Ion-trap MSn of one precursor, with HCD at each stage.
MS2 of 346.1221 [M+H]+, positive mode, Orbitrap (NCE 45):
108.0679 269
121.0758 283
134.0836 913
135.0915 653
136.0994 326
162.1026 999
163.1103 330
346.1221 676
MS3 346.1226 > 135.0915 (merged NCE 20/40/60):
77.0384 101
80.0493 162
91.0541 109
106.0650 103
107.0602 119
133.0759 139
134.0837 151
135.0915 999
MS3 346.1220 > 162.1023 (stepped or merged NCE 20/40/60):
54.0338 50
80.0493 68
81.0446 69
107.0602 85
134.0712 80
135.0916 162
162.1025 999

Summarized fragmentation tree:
C17H20N3O3S+ -(C9H9NO3S)-> C8H11N2+
C17H20N3O3S+ -(C8H8O3S)-> C9H12N3+
{"formula": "C17H19N3O3S", "smiles": "CC(=O)c1ccc(S(=O)(=O)N2CCn3nc(C4CC4)cc3C2)cc1"}
